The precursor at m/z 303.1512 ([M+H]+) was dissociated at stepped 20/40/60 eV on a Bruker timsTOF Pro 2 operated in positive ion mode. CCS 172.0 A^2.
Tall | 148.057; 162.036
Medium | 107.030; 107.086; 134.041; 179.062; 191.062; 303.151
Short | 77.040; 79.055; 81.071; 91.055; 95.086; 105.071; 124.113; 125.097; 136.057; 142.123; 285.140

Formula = C17H19FN2O2
Smiles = c1c(C(=O)NCC23CCCC2OCC3)[nH]c2cccc(F)c12
Name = rac-N-{[(3aR,6aR)-hexahydro-2H-cyclopenta[b]furan-3a-yl]methyl}-4-fluoro-1H-indole-2-carboxamide
